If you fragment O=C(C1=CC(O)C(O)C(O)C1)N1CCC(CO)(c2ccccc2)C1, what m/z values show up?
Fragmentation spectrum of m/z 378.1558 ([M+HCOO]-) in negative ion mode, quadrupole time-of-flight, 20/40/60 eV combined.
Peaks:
{"mz": [111.0444,228.1045,256.1334,258.1124,266.1188,284.1296,288.1265,296.1306,314.1406,332.1503,378.1562],
 "y": [5.5,4.8,2.9,2.0,23.6,20.1,2.1,27.4,8.2,12.5,100.0]}
Ion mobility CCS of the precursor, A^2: 185.6
